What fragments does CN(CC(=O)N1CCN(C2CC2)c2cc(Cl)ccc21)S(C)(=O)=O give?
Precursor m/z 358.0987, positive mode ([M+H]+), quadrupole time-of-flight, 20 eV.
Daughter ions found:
BIG PEAKS [> 30 %]: [358.0994, 221.0844, 122.0274]
MID-SIZE PEAKS [5–30 %]: [236.0714, 208.0765]
SMALL PEAKS [≤ 5 %]: [279.1142, 209.0829, 207.0690]
CCS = 170.8
